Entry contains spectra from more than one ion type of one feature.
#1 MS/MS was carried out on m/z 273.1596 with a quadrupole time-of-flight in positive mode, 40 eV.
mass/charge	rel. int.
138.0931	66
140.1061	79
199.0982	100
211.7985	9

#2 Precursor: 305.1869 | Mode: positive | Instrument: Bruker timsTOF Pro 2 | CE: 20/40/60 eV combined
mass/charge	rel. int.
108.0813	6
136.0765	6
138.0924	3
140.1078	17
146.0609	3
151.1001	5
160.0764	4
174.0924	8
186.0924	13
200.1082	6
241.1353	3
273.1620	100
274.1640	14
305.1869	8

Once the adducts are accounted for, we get 304.1785 from 273.1596 as [M+H-CH3OH]+; 304.1796 from 305.1869 as [M+H]+.
{"formula": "C17H24N2O3", "fragments": "from the [M+H]+ precursor, 273.1620 C16H21N2O2+; 200.1082 C13H14NO+; 186.0924 C12H12NO+; 174.0924 C11H12NO+; 140.1078 C8H14NO+", "smiles": "c1(C)cccc2nc(C3CCN(CC(OC)OC)CC3)oc12", "name": "2-[1-(2,2-dimethoxyethyl)piperidin-4-yl]-7-methyl-1,3-benzoxazole"}
